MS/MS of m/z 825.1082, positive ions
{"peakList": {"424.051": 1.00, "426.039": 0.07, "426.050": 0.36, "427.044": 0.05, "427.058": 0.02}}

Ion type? [2M+Na]+. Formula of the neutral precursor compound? C19H16ClN3O3S. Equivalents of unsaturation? 13. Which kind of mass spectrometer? Bruker timsTOF Pro 2. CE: 20/40/60 eV combined. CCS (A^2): 279.8.
